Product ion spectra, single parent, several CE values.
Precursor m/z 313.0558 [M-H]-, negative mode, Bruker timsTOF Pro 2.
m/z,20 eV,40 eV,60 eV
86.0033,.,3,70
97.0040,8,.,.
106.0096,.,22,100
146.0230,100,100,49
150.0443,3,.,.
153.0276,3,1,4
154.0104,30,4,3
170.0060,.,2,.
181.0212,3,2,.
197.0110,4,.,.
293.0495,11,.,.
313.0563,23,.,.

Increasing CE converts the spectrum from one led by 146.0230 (C6H3F3N-) to one led by 106.0096 (C6HFN-).
{"formula": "C12H9F3N4O3", "smiles": "Cc1noc(CNC(=O)C(=O)Nc2cc(F)c(F)cc2F)n1"}
